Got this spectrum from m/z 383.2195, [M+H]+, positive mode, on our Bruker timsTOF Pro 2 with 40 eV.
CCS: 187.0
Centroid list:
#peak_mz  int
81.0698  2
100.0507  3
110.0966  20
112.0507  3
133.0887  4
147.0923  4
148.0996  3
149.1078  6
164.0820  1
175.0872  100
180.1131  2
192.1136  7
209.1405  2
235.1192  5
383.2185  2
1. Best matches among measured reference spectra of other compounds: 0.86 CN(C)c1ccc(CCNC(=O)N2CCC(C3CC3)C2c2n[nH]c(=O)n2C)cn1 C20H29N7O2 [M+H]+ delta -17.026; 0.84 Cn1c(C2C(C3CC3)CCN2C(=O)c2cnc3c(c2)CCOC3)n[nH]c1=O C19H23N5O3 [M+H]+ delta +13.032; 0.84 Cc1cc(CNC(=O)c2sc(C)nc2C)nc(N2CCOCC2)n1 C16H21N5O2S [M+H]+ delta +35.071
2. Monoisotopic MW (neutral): 382.2117
3. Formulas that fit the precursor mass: C20H26N6O2 (+1.3 ppm), C18H39O2PS2 (-1.8 ppm), C22H32F2OS (-5.2 ppm), C18H36Cl2N2O2 (-8.3 ppm); 55 CHNOPSFCl formulas within 10 ppm
4. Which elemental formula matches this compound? C20H26N6O2
5. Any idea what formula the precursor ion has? C20H27N6O2+
6. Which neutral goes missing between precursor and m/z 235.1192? C9H12N2
7. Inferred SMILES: Cn1c(C2C(C3CC3)CCN2C(=O)NCc2ccnc(C3CC3)c2)n[nH]c1=O
